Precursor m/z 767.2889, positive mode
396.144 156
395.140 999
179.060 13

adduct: [2M+Na]+
formula: C20H24N2O3S
fragments: 395.140 C20H24N2NaO3S+
instrument: Bruker timsTOF Pro 2
collision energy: 40 eV
ccs: 273.4
